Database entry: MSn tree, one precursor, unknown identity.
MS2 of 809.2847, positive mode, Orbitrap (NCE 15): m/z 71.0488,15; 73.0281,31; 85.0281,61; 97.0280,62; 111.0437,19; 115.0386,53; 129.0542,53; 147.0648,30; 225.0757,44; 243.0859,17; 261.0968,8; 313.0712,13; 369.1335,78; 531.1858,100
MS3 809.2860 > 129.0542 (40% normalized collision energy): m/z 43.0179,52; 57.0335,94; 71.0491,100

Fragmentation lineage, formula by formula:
C38H49O19+ -(C32H40O16)-> C6H9O3+
{"adduct": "[M+H]+", "formula": "C38H48O19", "name": "Epimedin B", "smiles": "COc1ccc(-c2oc3c(CC=C(C)C)c(OC4OC(CO)C(O)C(O)C4O)cc(O)c3c(=O)c2OC2OC(C)C(O)C(O)C2OC2OCC(O)C(O)C2O)cc1", "main_family": "Berberidaceae"}
